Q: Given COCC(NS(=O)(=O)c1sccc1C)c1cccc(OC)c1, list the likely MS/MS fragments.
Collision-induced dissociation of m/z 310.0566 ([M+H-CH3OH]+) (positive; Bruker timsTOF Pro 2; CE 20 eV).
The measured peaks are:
148.0762:11 149.0831:15 160.9738:100 194.0305:19
CCS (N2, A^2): 164.7
